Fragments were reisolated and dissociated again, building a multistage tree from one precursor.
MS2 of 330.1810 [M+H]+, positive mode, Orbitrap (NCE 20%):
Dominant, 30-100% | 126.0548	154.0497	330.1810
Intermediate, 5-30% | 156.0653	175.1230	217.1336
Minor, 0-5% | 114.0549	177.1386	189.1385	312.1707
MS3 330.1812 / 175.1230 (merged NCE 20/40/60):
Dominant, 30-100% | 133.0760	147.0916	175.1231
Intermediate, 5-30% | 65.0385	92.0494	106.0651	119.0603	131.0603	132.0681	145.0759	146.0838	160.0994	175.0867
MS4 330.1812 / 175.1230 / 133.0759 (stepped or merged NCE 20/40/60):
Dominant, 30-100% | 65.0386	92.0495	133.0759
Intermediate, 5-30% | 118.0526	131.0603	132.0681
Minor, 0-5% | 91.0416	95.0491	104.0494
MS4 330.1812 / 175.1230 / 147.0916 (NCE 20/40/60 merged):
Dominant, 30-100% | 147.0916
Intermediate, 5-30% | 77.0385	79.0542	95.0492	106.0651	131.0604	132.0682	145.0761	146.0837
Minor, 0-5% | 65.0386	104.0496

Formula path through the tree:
C18H24N3O3+, minus C7H9NO3 gives C11H15N2+, minus C3H6 gives C8H9N2+
C18H24N3O3+, minus C7H9NO3 gives C11H15N2+, minus C2H4 gives C9H11N2+
Composition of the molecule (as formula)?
C18H23N3O3
Deduced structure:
Cc1cc(COCC(=O)N2c3ccccc3N(C)CCC2C)no1
